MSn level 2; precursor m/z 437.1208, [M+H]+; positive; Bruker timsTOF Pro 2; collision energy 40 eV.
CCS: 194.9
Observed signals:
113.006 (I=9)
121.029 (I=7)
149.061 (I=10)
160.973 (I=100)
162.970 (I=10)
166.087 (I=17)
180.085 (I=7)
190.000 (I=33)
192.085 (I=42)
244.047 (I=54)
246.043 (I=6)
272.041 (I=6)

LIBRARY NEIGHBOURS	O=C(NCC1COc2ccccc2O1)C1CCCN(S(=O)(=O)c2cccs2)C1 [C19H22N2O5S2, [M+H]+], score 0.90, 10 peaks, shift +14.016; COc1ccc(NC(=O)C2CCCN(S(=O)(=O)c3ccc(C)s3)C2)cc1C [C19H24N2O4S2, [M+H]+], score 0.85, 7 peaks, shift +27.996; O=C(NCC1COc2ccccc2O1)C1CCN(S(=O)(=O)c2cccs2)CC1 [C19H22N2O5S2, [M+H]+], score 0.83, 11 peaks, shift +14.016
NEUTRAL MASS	436.1127
CANDIDATE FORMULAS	C20H24N2O5S2 (+2.0 ppm), C12H18ClF5N8O2 (-6.0 ppm), C18H19Cl2FN8 (+9.5 ppm); 276 CHNOPSFCl formulas within 10 ppm
FORMULA	C20H24N2O5S2
PRECURSOR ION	C20H25N2O5S2+
FRAGMENTS	272.041 C11H14NO3S2+; 246.043 C9H12NO5S+; 244.047 C10H14NO2S2+; 190.000 C6H8NO2S2+; 166.087 C9H12NO2+; 160.973 C5H5O2S2+; 149.061 C9H9O2+; 121.029 C7H5O2+
SMILES	Cc1ccc(S(=O)(=O)N2CCCC(C(=O)NCC3COc4ccccc4O3)C2)s1
